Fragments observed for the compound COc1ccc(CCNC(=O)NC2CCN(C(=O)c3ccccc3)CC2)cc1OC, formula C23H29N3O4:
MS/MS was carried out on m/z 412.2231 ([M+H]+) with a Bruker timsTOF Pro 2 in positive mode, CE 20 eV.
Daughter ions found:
105.034 50 C7H5O+
165.092 364 C10H13O2+
182.118 326 C10H16NO2+
188.108 170 C12H14NO+
205.134 999 C12H17N2O+
231.113 330 C13H15N2O2+
412.223 457 C23H30N3O4+
CCS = 189.4
